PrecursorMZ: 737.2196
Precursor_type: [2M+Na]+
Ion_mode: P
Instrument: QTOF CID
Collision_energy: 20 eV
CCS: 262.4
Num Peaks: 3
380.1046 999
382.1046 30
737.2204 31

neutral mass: 357.1147
formula: C18H19N3O3S
